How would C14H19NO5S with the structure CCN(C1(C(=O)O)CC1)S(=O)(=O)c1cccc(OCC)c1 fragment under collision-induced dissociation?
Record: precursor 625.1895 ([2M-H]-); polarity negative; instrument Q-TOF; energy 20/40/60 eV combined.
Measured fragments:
> 30 % | 185.028 312.091
≤ 5 % | 148.046
